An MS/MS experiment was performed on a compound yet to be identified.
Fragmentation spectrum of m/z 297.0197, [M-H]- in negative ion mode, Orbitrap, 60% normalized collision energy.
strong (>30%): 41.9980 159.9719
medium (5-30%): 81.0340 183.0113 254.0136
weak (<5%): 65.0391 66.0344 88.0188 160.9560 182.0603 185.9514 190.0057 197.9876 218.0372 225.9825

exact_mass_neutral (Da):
298.0276
Precursor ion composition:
C13H11Cl2N2O2-
Interpreted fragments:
159.9719 C6H4Cl2N-, 81.0340 C5H5O-, 41.9980 CNO-
Write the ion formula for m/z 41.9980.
CNO-
What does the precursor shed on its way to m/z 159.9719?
C7H7NO2
Are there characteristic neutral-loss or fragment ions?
41.9980 = cyanate
Formula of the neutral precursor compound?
C13H12Cl2N2O2
Unsaturation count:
8
Functional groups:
imide; urea; benzene ring; aryl chloride
Structure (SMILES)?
c1(N2C(=O)NC(C)(C3CC3)C2=O)cc(Cl)cc(Cl)c1
